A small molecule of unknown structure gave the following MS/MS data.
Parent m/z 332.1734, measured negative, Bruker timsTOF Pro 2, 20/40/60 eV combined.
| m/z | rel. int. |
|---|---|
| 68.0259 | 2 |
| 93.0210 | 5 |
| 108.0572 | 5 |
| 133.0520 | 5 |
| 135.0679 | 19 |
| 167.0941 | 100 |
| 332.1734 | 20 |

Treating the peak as [M-H]- leaves a neutral of 332.1734 + 1.0073 = 333.1807 Da.
formula_candidates=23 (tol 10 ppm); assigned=C16H23N5O3; error=+1.8 ppm; rdbe=8
Main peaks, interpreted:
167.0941 C7H11N4O-, loss of C9H11NO2
135.0679 C6H7N4-, loss of C10H15NO3
133.0520 C6H5N4-, loss of C10H17NO3
108.0572 C5H6N3-, loss of C11H16N2O3
93.0210 C3HN4-, loss of C13H21NO3
The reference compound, CCc1noc(CC)c1CC(=O)N1CC(OC)CC1c1ncn[nH]1, has the formula C16H23N5O3.
